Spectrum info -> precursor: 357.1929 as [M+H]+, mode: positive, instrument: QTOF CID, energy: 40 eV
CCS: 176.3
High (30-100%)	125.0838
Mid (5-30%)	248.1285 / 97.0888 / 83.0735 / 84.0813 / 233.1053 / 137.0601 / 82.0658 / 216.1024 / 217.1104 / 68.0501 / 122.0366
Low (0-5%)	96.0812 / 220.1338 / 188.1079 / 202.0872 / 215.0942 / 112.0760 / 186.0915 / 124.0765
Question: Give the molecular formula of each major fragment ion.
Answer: 248.1285 C14H18NO3+, 97.0888 C6H11N+, 83.0735 C5H9N+
Question: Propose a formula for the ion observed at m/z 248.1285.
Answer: C14H18NO3+
Question: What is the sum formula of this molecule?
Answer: C19H24N4O3
Question: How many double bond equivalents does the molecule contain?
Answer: 10
Question: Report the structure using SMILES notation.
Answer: COc1ccccc1OCC(=O)N1CCCC1Cn1cc(C2CC2)nn1
